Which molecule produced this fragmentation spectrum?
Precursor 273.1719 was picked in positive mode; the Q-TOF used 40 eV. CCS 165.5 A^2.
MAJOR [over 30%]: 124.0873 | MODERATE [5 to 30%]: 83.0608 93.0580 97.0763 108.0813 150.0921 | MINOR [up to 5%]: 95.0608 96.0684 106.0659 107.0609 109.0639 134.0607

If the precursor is [M+H]+, then M = 273.1719 - 1.0073 = 272.1646 Da.
Mass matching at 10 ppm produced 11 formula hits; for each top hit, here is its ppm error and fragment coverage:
C12H21FN4O2 -0.8 ppm, 98%
C15H20N4O +3.4 ppm, 100%
C8H17FN10 +9.0 ppm, 100%
The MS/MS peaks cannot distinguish C15H20N4O from C8H17FN10. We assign C15H20N4O (+3.4 ppm error, RDBE 8).
Assign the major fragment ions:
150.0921 C9H12NO+, loss of C6H9N3
124.0873 C6H10N3+, loss of C9H11NO
108.0813 C7H10N+, loss of C8H11N3O
106.0659 C7H8N+, loss of C8H13N3O
97.0763 C5H9N2+, loss of C10H12N2O
93.0580 C6H7N+, loss of C9H14N3O
83.0608 C4H7N2+, loss of C11H14N2O
Fragment-to-structure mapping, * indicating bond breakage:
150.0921 *CC(=O)N(C)c1ccccc1
124.0873 *C(C)Nc1cnn(C)c1
108.0813 *N(C)c1ccccc1
106.0659 *N(C)c1ccccc1
Hence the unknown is C(C(=O)N(C)c1ccccc1)C(C)Nc1cnn(C)c1, corresponding to C15H20N4O.
